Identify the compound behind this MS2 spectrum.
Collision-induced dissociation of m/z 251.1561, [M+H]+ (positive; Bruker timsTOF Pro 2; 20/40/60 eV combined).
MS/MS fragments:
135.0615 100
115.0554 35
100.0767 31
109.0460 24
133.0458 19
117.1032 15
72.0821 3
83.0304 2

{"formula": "C14H19FN2O", "smiles": "c12cc(F)ccc1CCC2NCC(C)(C)C(N)=O"}
